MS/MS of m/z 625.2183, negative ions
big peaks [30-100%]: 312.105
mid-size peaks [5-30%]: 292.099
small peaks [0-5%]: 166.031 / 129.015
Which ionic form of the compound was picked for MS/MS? [2M-H]-
State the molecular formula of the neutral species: C15H17F2NO4
Note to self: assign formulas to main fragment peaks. 312.105 C15H16F2NO4-, 292.099 C15H15FNO4-, 166.031 C8H5FNO2-
Putative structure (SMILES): O=C(COc1ccc(F)cc1F)NC1CCC(C(=O)O)CC1
Which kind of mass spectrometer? Bruker timsTOF Pro 2
CE: 40 eV
Collision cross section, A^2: 243.3
